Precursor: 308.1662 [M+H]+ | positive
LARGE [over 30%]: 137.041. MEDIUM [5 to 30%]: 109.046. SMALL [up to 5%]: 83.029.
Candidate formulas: C17H22FNO3 (+1.8 ppm), C10H19F2N7O2 (+6.8 ppm), C12H25N3O4S (+7.6 ppm); 22 CHNOPSFCl formulas within 10 ppm. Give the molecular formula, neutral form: C17H22FNO3. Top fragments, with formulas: 137.041 C8H6FO+; 109.046 C7H6F+. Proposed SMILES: C(=O)(c1ccc(F)c(C)c1)N1CCCC(C(C)(C)C(=O)O)C1. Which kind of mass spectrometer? Bruker timsTOF Pro 2. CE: 40 eV. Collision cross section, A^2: 170.0.
